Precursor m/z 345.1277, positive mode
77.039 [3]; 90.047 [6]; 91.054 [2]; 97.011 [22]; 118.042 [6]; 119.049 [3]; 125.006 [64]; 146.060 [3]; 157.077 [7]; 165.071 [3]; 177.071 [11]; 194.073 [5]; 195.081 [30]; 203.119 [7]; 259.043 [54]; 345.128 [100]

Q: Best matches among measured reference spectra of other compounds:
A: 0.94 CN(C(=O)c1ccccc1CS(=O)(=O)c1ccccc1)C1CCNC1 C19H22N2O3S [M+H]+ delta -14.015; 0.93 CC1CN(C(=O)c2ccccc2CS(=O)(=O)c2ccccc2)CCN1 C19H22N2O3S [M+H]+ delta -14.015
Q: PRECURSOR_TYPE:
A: [M+H]+
Q: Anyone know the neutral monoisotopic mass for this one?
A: 344.1195
Q: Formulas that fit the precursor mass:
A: C10H19ClF6N4 (+0.5 ppm), C18H20N2O3S (+2.8 ppm), C20H18F2O3 (-5.7 ppm); 82 CHNOPSFCl formulas within 10 ppm
Q: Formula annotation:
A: C18H20N2O3S
Q: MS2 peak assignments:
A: 259.043 C14H11O3S+, 203.119 C12H15N2O+, 157.077 C10H9N2+, 125.006 C6H5OS+, 118.042 C8H6O+, 97.011 C5H5S+, 90.047 C7H6+, 77.039 C6H5+
Q: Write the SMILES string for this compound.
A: NC1CCN(C(=O)c2ccccc2CS(=O)(=O)c2ccccc2)C1
Q: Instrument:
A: Bruker timsTOF Pro 2
Q: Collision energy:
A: 20/40/60 eV combined
Q: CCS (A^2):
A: 175.7
